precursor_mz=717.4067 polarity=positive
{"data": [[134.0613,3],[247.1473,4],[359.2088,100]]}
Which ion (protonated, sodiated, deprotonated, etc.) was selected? [2M+H]+. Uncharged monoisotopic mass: 358.2005. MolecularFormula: C19H26N4O3. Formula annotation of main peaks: 359.2088 C19H27N4O3+, 134.0613 C8H8NO+. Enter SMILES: CC(C)c1noc(C(NC(=O)CCc2ccncc2)C2CCOCC2)n1. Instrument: Bruker timsTOF Pro 2. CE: stepped 20/40/60 eV. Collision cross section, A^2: 272.8.
